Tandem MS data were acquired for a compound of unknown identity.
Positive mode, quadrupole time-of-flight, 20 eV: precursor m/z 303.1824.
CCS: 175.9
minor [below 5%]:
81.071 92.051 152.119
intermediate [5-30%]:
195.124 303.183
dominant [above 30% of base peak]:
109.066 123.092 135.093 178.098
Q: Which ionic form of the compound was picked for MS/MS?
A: [M+H]+
Q: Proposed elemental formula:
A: C16H22N4O2
Q: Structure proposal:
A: Cc1ccc(C(C)NC(=O)NCc2cccnc2N(C)C)o1
